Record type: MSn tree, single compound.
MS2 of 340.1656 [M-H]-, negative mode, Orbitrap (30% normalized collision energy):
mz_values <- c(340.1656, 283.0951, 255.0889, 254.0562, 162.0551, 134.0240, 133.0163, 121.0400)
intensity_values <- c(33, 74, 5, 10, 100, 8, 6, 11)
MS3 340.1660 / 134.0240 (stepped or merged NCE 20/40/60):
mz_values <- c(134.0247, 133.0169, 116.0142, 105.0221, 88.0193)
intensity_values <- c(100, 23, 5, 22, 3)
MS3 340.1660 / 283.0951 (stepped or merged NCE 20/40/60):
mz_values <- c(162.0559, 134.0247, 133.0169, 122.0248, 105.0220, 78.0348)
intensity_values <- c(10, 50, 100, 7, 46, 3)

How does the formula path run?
C19H22N3O3-, minus C4H9 gives C15H13N3O3-
Question: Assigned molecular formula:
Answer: C19H23N3O3
Question: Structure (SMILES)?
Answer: CCCCOc1ccc(C=NNC(=O)c2cccnc2)cc1OCC
